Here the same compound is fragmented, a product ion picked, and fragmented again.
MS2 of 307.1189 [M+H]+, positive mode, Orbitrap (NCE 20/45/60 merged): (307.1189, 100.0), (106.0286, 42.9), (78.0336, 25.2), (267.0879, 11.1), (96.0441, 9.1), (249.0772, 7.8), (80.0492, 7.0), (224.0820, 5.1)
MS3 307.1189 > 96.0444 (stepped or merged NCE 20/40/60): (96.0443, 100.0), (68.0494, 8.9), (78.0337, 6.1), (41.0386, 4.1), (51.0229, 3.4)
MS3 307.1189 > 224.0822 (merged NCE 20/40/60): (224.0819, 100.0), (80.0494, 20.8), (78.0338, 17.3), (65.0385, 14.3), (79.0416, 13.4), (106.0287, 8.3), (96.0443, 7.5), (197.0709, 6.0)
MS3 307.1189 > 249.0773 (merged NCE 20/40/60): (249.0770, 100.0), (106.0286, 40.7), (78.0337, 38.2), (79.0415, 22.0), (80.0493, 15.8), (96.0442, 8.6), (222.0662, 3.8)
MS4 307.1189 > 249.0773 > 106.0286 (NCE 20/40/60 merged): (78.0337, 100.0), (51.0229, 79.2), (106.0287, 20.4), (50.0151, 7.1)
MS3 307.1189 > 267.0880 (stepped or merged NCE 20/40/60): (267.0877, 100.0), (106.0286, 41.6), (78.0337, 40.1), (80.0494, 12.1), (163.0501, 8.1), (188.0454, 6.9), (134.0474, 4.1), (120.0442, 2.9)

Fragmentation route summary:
C17H15N4O2+ -(C3H6O)-> C14H9N4O+ -(C8H5N3)-> C6H4NO+
C17H15N4O2+ -(C3H4)-> C14H11N4O2+
Formula:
C17H14N4O2
Structure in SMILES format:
O=C(Nc1ccc2ncn(C3CC3)c(=O)c2c1)c1cccnc1
